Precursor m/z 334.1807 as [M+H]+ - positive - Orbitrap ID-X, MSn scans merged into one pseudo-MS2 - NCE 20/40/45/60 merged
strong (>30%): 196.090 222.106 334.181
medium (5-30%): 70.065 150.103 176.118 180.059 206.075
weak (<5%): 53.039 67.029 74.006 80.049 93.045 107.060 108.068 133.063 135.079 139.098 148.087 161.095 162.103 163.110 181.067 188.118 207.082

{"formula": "C15H23N7S", "smiles": "CCc1cc(N2CCN(CCn3nccn3)CC2)nc(SC)n1"}
